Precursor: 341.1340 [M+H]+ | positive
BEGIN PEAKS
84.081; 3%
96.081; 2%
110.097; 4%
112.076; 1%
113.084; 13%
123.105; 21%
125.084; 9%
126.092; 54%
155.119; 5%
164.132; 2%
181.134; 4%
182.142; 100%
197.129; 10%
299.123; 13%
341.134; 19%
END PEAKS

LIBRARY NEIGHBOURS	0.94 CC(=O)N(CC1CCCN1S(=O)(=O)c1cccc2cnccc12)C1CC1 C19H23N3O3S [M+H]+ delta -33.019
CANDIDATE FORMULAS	C16H21FN2O3S (+3.0 ppm), C15H24Cl2F2N2 (-5.1 ppm), C10H22Cl2N8O (-7.8 ppm), C13H17FN6O4 (-8.3 ppm), C15H20F4O4 (-9.0 ppm); 68 CHNOPSFCl formulas within 10 ppm
FORMULA	C16H21FN2O3S
PRECURSOR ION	C16H22FN2O3S+
FRAGMENTS	182.142 C10H18N2O+, 126.092 C7H12NO+, 123.105 C8H13N+
SMILES	C1(N(CC2CCCN2S(=O)(=O)c2ccccc2F)C(C)=O)CC1
INSTRUMENT	Bruker timsTOF Pro 2
COLLISION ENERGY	20 eV
CCS	169.8
